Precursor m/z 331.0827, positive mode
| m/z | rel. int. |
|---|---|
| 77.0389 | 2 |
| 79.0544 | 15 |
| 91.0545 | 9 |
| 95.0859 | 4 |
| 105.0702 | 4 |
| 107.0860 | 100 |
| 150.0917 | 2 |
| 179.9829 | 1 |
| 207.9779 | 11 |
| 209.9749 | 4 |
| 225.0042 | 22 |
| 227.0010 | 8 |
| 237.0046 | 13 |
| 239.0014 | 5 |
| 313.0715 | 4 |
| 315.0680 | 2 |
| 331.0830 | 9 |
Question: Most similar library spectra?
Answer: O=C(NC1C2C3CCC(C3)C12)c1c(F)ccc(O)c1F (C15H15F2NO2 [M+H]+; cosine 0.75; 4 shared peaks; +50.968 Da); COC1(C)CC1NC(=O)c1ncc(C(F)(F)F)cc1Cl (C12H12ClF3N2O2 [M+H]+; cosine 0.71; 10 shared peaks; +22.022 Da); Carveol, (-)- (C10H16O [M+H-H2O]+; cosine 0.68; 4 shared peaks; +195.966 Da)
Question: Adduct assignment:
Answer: [M+H-H2O]+
Question: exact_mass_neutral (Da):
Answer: 348.0852
Question: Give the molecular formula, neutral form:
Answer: C15H16ClF3N2O2
Question: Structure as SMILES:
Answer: N(CC1(C2(O)CCC2)CC1)C(=O)c1ncc(C(F)(F)F)cc1Cl
Question: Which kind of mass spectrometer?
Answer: Bruker timsTOF Pro 2
Question: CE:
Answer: 20 eV
Question: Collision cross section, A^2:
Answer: 168.2
